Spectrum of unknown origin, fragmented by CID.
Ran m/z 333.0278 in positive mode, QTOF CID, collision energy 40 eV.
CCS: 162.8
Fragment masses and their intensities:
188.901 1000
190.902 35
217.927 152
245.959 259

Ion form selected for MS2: [M+H]+. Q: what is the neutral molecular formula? C12H17BrN2O2S. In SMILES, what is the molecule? O=C(NCCCN1CCOCC1)c1sccc1Br.
